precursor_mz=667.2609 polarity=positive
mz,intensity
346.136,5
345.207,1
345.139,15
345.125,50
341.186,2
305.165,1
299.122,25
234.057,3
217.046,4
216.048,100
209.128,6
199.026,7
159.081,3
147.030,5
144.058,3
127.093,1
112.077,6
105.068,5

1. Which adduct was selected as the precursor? [2M+Na]+
2. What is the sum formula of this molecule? C16H22N2O3S
3. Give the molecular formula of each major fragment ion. 345.125 C16H22N2NaO3S+; 112.077 C6H10NO+
4. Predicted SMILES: Cc1ccc(S(N)(=O)=O)c(C(=O)N(C2CC2)C(C)C2CC2)c1
5. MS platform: Bruker timsTOF Pro 2
6. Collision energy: 60 eV
7. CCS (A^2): 249.7
